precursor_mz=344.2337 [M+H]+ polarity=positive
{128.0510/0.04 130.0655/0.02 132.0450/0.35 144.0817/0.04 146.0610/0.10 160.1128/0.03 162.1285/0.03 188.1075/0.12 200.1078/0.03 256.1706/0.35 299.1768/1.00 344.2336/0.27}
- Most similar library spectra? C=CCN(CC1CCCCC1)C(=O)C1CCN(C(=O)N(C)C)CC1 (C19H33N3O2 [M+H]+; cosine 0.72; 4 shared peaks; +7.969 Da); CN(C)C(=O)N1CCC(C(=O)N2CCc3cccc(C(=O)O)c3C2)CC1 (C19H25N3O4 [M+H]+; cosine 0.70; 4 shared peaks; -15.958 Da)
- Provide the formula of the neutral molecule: C20H29N3O2
- NEUTRAL_LOSSES: C2H7N (dimethylamine or ethylamine) to 299.1768
- Which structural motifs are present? amide; urea; benzene ring; piperidine
- Please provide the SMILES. CN(C)C(=O)N1CCC(C(=O)N2CCCCCc3ccccc32)CC1
- Instrument: Bruker timsTOF Pro 2
- Which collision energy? stepped 20/40/60 eV
- Collision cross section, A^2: 183.3
